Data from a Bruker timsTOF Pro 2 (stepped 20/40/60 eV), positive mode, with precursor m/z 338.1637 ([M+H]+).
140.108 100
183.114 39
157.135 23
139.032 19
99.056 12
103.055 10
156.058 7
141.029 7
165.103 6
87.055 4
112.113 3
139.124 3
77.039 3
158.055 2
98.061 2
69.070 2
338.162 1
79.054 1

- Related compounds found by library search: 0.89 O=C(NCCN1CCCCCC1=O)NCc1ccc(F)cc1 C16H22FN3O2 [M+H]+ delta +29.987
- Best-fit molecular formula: C17H24ClN3O2
- What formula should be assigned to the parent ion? C17H25ClN3O2+
- What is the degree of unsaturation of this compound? 7
- Can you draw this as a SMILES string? CC(NC(=O)NCCN1CCCCCC1=O)c1ccccc1Cl
